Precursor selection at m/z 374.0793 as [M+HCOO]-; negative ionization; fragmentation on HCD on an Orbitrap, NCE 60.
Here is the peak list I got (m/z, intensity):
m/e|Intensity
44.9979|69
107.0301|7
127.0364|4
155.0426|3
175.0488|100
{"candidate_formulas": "C10H20ClN3O5S (-0.4 ppm), C14H14F3N3OS (+0.4 ppm), C11H16ClN7OS (-4.4 ppm); 37 CHNOPSFCl formulas within 5 ppm", "formula": "C14H14F3N3OS", "fragments": "175.0488 C7H6F3N2-", "smiles": "O=C(NCCn1nc(C(F)(F)F)cc1C1CC1)c1ccsc1"}
